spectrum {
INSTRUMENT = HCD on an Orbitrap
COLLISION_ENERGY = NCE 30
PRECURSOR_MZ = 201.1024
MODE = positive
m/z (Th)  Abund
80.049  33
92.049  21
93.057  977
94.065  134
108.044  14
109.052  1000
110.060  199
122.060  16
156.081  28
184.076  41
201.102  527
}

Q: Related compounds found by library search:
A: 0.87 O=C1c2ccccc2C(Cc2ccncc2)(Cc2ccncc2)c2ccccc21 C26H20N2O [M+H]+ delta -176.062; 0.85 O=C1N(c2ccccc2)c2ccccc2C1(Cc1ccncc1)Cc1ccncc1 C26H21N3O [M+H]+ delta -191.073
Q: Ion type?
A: [M+H]+
Q: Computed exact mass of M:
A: 200.0950
Q: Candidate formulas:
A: C4H14ClFN6 (-0.6 ppm), C12H12N2O (+0.8 ppm), C9H13FN2O2 (-4.9 ppm)
Q: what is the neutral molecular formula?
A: C12H12N2O
Q: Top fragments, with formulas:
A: 184.076 C12H10NO+, 110.060 C6H8NO+, 109.052 C6H7NO+, 94.065 C6H8N+, 93.057 C6H7N+, 80.049 C5H6N+
Q: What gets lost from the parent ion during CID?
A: H3N (ammonia) to 184.076
Q: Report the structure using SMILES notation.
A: Oc1ccccc1NCc1ccccn1
